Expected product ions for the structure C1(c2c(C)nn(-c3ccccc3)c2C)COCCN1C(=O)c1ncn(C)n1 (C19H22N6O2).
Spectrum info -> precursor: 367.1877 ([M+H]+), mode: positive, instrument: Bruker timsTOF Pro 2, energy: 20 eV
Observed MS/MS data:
110.036   0.04, 153.078   0.68, 173.108   0.41, 195.088   1.00, 215.118   0.17
367.188   0.91
CCS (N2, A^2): 190.7
